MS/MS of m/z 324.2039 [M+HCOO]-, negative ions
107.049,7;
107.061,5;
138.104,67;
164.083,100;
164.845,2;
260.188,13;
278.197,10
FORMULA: C14H25N5O
SMILES: Cc1[nH]ncc1CCCNC(=O)NC1CCCC1CN
INSTRUMENT: Bruker timsTOF Pro 2
COLLISION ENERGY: 40 eV
CCS: 179.3
